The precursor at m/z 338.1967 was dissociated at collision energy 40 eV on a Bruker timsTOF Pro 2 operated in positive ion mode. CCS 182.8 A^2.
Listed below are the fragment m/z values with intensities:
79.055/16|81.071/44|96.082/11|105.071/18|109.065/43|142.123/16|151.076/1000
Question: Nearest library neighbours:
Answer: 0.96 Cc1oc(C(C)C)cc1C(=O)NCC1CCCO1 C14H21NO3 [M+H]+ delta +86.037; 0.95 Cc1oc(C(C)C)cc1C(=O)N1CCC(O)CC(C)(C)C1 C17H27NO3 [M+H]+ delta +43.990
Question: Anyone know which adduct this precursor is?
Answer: [M+H]+
Question: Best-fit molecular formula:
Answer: C18H27NO5
Question: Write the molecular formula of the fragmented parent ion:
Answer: C18H28NO5+
Question: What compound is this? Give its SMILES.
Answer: CCOC1CC(NC(=O)c2cc(C(C)C)oc2C)(C(=O)O)C1(C)C
Question: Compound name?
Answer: 3-ethoxy-2,2-dimethyl-1-[2-methyl-5-(propan-2-yl)furan-3-amido]cyclobutane-1-carboxylic acid
